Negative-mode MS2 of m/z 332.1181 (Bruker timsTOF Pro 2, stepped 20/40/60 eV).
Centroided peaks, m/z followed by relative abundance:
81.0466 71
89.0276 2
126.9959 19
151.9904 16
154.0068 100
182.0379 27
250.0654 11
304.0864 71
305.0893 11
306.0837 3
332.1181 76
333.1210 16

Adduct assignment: [M-H]-. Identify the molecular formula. C17H20ClN3O2. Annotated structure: C(CC(=O)NC1CCOc2c(Cl)cccc21)Cn1ccnc1C.
